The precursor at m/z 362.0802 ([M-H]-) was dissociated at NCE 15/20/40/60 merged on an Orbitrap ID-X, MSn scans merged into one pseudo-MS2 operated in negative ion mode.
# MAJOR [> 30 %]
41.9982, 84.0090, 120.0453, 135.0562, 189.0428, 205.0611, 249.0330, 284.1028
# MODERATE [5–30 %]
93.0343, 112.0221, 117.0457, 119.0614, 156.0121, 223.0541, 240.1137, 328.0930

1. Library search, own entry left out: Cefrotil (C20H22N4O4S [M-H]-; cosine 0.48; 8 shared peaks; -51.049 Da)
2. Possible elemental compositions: C17H18FN3OS2 (-0.2 ppm), C12H21F3NO4PS (-1.7 ppm), C13H19Cl2N5O3 (+2.7 ppm), C16H17N3O5S (-3.9 ppm), C10H16F3N3O8 (-4.1 ppm); 55 CHNOPSFCl formulas within 5 ppm
3. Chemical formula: C16H17N3O5S
4. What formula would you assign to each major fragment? 284.1028 C15H14N3O3-; 249.0330 C11H9N2O3S-; 205.0611 C10H9N2O3-; 135.0562 C7H7N2O-; 84.0090 C3H2NO2-
5. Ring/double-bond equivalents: 10
6. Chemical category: Beta lactams
7. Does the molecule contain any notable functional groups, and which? carboxylic acid; amide; lactam; phenol; primary amine; thioether; benzene ring
8. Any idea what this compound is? cefadroxil
9. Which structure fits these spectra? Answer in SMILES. CC1=C(C(=O)O)N2C(=O)C(NC(=O)C(N)c3ccc(O)cc3)C2SC1
